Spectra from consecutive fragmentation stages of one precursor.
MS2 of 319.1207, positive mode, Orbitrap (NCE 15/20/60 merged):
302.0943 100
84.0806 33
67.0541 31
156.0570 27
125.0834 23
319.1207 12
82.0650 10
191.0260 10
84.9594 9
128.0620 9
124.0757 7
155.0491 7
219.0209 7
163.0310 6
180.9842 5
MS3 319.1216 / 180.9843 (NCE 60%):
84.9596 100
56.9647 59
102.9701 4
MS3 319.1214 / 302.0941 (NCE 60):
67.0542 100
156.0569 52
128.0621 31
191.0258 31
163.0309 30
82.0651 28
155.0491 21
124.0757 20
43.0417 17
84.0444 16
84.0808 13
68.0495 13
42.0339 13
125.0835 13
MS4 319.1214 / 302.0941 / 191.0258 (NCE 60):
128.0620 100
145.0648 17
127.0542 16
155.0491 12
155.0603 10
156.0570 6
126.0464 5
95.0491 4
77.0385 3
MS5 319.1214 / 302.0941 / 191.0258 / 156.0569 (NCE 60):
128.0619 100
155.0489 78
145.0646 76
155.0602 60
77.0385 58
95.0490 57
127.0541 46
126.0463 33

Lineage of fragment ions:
C17H20ClN2O2+, minus C5H18N2O2 gives C12H2Cl+
C17H20ClN2O2+, minus H3N gives C17H17ClNO2+, minus C6H9NO gives C11H8ClO+, minus Cl gives C11H8O+
ADDUCT: [M+H]+
FORMULA: C17H19ClN2O2
SMILES: NC(CNC(=O)COc1ccc(Cl)c2ccccc12)C1CC1
NAME: N-(2-amino-2-cyclopropylethyl)-2-[(4-chloronaphthalen-1-yl)oxy]acetamide
